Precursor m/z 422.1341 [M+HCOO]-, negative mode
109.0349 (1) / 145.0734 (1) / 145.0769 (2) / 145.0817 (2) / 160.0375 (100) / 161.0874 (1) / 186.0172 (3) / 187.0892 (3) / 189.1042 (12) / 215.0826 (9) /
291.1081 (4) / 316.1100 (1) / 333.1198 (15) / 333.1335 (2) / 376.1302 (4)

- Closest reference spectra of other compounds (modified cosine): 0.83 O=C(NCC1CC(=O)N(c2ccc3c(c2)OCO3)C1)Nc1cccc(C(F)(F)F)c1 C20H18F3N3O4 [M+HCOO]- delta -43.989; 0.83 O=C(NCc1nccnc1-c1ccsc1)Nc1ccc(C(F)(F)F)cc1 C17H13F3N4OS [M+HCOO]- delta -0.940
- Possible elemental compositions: C19H18F3N3O2 (+2.1 ppm), C18H29Cl2NOS (+3.2 ppm), C18H20FN3O5 (-7.4 ppm); 106 CHNOPSFCl formulas within 10 ppm
- Suggest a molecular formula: C19H18F3N3O2
- What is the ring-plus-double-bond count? 11
- SMILES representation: CC(=O)Nc1cccc2c1CCN(C(=O)Nc1ccc(C(F)(F)F)cc1)C2
- Common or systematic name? 5-acetamido-N-[4-(trifluoromethyl)phenyl]-1,2,3,4-tetrahydroisoquinoline-2-carboxamide
- Instrument: Bruker timsTOF Pro 2
- Which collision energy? 40 eV
- Collision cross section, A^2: 197.6
